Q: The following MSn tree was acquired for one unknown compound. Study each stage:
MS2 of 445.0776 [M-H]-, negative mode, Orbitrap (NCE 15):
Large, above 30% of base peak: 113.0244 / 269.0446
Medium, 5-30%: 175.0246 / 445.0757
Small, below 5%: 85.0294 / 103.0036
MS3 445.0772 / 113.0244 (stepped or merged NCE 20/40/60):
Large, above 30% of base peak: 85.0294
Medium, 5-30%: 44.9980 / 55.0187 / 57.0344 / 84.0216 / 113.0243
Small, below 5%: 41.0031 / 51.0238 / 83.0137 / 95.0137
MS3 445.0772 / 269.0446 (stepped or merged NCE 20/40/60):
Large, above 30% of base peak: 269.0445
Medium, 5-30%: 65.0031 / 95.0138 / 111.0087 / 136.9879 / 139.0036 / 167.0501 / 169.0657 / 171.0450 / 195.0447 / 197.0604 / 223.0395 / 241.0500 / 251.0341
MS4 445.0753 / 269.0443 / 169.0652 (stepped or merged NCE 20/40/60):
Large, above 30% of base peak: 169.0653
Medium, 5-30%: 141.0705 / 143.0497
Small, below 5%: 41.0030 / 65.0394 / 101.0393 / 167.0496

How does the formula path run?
C21H17O11-, minus C16H12O8 gives C5H5O3-
C21H17O11-, minus C6H8O6 gives C15H9O5-
{"formula": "C21H18O11", "name": "Baicalin", "smiles": "O=C(O)C1OC(Oc2cc3oc(-c4ccccc4)cc(=O)c3c(O)c2O)C(O)C(O)C1O"}
